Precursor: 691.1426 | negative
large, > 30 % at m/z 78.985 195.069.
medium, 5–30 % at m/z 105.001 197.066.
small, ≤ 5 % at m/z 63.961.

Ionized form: [2M-H]-. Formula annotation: C14H19ClN2O4S. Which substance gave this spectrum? 2-{2-[4-(4-chlorophenyl)piperazin-1-yl]ethanesulfonyl}acetic acid. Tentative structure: O=C(O)CS(=O)(=O)CCN1CCN(c2ccc(Cl)cc2)CC1. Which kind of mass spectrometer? Bruker timsTOF Pro 2. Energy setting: 60 eV. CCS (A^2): 260.2.
